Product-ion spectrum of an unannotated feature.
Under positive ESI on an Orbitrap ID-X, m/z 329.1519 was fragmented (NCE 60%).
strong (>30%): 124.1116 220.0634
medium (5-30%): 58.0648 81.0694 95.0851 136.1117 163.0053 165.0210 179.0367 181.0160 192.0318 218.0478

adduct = [M+H]+
neutral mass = 328.1455
precursor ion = C18H22ClN4+
fragments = 220.0634 C11H11ClN3+; 192.0318 C9H7ClN3+; 136.1117 C9H14N+; 124.1116 C8H14N+; 81.0694 C6H9+
formula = C18H21ClN4
rdbe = 10
groups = tertiary amine; aniline nitrogen; benzene ring; pyrrolidine; aryl chloride
smiles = Clc1ccc2nc(N3CC(N4CC5CCCC5C4)C3)cnc2c1
